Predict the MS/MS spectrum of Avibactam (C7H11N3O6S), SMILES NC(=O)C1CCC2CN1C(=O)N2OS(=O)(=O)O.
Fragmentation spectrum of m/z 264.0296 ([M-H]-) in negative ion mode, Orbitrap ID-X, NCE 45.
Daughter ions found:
264.0283, 0.02 | 96.9595, 0.21 | 95.9517, 1.00 | 79.9568, 0.73 | 41.9981, 0.02
